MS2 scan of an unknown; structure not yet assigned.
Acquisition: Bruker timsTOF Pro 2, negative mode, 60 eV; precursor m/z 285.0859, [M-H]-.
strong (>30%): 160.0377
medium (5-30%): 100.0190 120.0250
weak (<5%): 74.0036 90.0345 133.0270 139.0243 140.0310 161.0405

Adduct [M-H]- -> M = 285.0859 + 1.0073 = 286.0932 Da
formula_candidates=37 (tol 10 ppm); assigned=C13H13F3N2O2; error=+0.9 ppm; rdbe=7
Fragments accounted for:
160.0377 C7H5F3N-, loss of C6H7NO2
140.0310 C7H4F2N-, loss of C6H8FNO2
139.0243 C7H3F2N-, loss of C6H9FNO2
120.0250 C7H3FN-, loss of C6H9F2NO2
100.0190 C7H2N-, loss of C6H10F3NO2
Rough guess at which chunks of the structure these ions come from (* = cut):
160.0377 *Nc1cccc(C(F)(F)F)c1
Here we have N'1-methyl-N1-[3-(trifluoromethyl)phenyl]cyclopropane-1,1-dicarboxamide, C13H13F3N2O2, whose SMILES is CNC(=O)C1(C(=O)Nc2cccc(C(F)(F)F)c2)CC1.
